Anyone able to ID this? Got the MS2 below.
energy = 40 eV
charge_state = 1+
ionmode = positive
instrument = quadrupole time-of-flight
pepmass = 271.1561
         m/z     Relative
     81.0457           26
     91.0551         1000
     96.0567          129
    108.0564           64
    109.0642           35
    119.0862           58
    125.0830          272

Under [M+H]+, neutral M equals 271.1561 - 1.0073 = 270.1488 Da.
Accurate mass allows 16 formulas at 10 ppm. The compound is C15H18N4O (+2.8 ppm, 9 rings plus double bonds).
MS2 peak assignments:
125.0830 C5H9N4+, loss of C10H10O
119.0862 C9H11+, loss of C6H8N4O
108.0564 C5H6N3+, loss of C10H13NO
96.0567 C4H6N3+, loss of C11H13NO
91.0551 C7H7+, loss of C8H12N4O; benzyl/tropylium
Conclusion: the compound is CCC(C(=O)NCc1nccc(N)n1)c1ccccc1, formula C15H18N4O.
